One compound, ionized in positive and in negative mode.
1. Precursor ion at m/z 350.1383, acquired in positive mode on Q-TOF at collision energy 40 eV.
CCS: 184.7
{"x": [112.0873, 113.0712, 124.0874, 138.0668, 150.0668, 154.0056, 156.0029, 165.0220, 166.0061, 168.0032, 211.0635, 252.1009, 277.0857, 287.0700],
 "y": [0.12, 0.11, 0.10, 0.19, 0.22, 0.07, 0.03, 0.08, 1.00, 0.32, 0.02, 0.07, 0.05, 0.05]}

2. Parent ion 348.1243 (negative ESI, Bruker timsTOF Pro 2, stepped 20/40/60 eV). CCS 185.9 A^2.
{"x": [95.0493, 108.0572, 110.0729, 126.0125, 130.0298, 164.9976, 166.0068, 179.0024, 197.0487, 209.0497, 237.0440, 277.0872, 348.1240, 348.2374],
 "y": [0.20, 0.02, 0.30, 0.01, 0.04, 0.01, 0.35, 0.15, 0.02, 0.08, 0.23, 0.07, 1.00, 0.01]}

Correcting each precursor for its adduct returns 349.1310 from 350.1383 as [M+H]+; 349.1316 from 348.1243 as [M-H]-.
What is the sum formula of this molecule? C16H20ClN5O2. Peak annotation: from the [M+H]+ precursor, 166.0061 C8H5ClNO+, 150.0668 C7H8N3O+, 138.0668 C6H8N3O+, 124.0874 C6H10N3+, 112.0873 C5H10N3+. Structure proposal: CCNC(=O)c1ccc(Cl)cc1NCC(=O)Nc1cc(C)nn1C.
